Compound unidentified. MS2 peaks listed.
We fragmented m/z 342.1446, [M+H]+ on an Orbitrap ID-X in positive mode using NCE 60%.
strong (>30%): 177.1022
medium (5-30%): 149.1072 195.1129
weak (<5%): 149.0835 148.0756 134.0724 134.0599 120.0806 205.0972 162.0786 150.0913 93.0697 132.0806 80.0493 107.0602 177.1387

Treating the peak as [M+H]+ leaves a neutral of 342.1446 - 1.0073 = 341.1373 Da.
Mass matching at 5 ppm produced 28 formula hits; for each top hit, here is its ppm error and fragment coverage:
C18H19N3O4 -0.7 ppm, 100%
C13H20ClN7O2 +1.8 ppm, 100%
C12H20N7O3P +2.3 ppm, 100%
C11H19N9O2S -2.7 ppm, 100%
C11H16FN9O3 +3.8 ppm, 100%
Coverage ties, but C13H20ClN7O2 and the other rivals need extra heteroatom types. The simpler C18H19N3O4 is right (-0.7 ppm; RDBE 11).
Candidate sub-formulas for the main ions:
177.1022 C10H13N2O+, loss of C8H7NO3
149.1072 C9H13N2+, loss of C9H7NO4
149.0835 C9H11NO+, loss of C9H9N2O3
148.0756 C9H10NO+, loss of C9H10N2O3
Cleavage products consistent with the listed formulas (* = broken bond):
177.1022 *Cn1nc2c(cc1=O)CC(C)CC2
Record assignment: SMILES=CC1CCc2nn(CC(=O)Nc3ccc4c(c3)OCO4)c(=O)cc2C1; formula=C18H19N3O4
